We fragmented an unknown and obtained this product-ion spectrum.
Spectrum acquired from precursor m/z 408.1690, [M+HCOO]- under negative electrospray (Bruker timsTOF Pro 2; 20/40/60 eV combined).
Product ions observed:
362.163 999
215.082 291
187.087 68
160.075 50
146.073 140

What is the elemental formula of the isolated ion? C21H22N5O4-. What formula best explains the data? C20H21N5O2. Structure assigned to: N-[(3-cyclopropaneamidophenyl)methyl]-1,3-dimethyl-1H-pyrazolo[3,4-b]pyridine-5-carboxamide. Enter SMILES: Cc1nn(C)c2ncc(C(=O)NCc3cccc(NC(=O)C4CC4)c3)cc12.
